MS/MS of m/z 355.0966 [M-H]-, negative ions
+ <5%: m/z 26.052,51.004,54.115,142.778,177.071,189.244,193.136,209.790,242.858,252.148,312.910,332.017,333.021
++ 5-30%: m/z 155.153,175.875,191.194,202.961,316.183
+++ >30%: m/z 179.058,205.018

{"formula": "C18H17ClN4O2", "fragments": "205.018 C10H6ClN2O-", "groups": "amide; benzene ring; aryl chloride; alkyne", "smiles": "C#CCCC1(CCNC(=O)c2c(-c3cccc(Cl)c3)noc2C)N=N1", "instrument": "Bruker timsTOF Pro 2", "collision_energy": "60 eV", "ccs": "195.5"}
